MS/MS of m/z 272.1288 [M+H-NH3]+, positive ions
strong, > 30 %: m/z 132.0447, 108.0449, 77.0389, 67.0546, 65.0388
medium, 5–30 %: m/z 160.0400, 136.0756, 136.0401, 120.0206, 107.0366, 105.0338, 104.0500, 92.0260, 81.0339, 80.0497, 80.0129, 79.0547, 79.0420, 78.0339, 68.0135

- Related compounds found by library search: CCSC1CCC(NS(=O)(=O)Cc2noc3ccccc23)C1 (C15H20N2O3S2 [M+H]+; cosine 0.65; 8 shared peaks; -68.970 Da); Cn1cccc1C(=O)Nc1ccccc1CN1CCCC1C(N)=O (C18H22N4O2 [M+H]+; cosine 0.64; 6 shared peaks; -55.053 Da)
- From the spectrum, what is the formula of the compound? C16H20N2O3
- For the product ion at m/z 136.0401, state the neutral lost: C9H12O
- Diagnostic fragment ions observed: 105.0338 = benzoyl, 77.0389 = phenyl
- Molecule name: 2-[2-(cyclopent-2-en-1-yl)acetamido]-5-ethoxybenzamide
- Which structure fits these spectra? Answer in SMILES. O=C(CC1C=CCC1)Nc1ccc(OCC)cc1C(N)=O
- Instrument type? Bruker timsTOF Pro 2
- Collision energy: 60 eV
- Collision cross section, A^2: 163.6
